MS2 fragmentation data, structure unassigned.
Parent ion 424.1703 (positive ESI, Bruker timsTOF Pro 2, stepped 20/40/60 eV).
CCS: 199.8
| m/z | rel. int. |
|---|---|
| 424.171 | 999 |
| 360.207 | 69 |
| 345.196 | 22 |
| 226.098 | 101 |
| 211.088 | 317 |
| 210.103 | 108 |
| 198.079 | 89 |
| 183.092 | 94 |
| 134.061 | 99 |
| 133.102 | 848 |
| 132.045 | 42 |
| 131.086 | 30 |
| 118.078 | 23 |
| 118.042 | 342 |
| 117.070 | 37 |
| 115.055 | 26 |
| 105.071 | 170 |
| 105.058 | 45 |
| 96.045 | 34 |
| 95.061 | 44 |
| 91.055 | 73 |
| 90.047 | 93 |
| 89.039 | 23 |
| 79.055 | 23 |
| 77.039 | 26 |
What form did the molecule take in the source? [M+H]+
Monoisotopic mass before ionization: 423.1617
Deduce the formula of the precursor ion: C23H26N3O3S+
Q: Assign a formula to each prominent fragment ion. 226.098 C13H12N3O+; 211.088 C13H11N2O+; 210.103 C13H12N3+; 198.079 C12H10N2O+; 183.092 C12H11N2+; 134.061 C8H8NO+; 133.102 C10H13+; 90.047 C7H6+
Neutral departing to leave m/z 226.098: C10H14O2S
What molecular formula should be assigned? C23H25N3O3S
What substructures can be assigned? amide; sulfonamide; benzene ring; pyridine
Proposed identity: N-(pyridin-3-yl)-4-[(2,3,5,6-tetramethylbenzenesulfonamido)methyl]benzamide
Assigned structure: Cc1cc(C)c(C)c(S(=O)(=O)NCc2ccc(C(=O)Nc3cccnc3)cc2)c1C
